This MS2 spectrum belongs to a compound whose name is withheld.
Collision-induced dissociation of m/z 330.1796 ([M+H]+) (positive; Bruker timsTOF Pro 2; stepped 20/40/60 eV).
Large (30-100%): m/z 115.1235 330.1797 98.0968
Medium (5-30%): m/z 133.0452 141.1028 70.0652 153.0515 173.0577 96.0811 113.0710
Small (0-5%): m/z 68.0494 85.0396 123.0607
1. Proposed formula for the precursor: C16H23F3N3O+
2. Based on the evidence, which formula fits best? C16H22F3N3O
3. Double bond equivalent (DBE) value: 6
4. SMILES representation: C1(NC(=O)NCc2ccccc2CC(F)(F)F)CCN(CC)C1
